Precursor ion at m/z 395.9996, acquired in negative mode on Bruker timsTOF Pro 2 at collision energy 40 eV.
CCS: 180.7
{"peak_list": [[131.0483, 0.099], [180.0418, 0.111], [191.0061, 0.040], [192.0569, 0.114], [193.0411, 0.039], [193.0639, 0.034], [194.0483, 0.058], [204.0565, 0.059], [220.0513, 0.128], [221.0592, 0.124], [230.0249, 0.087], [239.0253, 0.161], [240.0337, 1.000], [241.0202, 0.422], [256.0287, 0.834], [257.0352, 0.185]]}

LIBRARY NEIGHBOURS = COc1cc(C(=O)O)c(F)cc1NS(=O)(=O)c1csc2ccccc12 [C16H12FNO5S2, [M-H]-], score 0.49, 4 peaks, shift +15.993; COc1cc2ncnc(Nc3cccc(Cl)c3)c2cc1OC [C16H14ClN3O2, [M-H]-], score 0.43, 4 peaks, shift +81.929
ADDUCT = [M-H]-
CANDIDATE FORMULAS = C14H12ClN5O3S2 (-0.3 ppm), C13H9F5N3O2PS (-1.1 ppm), C12H8FN7O4S2 (+1.4 ppm); 208 CHNOPSFCl formulas within 10 ppm
FORMULA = C14H12ClN5O3S2
SMILES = CSc1nnnn1-c1cccc(NS(=O)(=O)c2cccc(Cl)c2O)c1
